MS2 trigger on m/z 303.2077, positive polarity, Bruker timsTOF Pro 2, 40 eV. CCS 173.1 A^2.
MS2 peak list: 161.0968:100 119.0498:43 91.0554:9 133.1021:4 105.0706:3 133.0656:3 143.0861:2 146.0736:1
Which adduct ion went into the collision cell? [M+H]+
What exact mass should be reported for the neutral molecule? 302.1994
Formula, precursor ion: C18H27N2O2+
MS2 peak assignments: 161.0968 C11H13O+; 133.1021 C10H13+; 119.0498 C8H7O+; 105.0706 C8H9+; 91.0554 C7H7+
m/z 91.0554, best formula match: C7H7+
Which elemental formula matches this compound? C18H26N2O2
Suggested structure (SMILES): CNC(=O)C1CCN(Cc2cccc3c2OC(C)(C)C3)CC1
